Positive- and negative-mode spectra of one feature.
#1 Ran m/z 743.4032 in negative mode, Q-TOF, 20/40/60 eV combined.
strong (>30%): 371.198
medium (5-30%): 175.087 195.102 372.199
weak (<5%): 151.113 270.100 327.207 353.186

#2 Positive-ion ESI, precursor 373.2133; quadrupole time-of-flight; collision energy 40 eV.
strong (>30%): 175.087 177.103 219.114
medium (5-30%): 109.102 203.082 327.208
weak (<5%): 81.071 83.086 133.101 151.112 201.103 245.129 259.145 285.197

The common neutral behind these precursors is 372.2052 from 743.4032 as [2M-H]-; 372.2060 from 373.2133 as [M+H]+.
Q: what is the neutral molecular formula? C21H28N2O4
Label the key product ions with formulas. from the [2M-H]- precursor, 371.198 C21H27N2O4-; 353.186 C21H25N2O3-; 327.207 C20H27N2O2-; 195.102 C11H15O3-; 175.087 C10H11N2O-
Canonical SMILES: CC(CC(=O)O)(C(=O)Nc1ccc(N2CCCC2=O)cc1)C1CCCCC1
What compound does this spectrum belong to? 3-cyclohexyl-3-methyl-3-{[4-(2-oxopyrrolidin-1-yl)phenyl]carbamoyl}propanoic acid
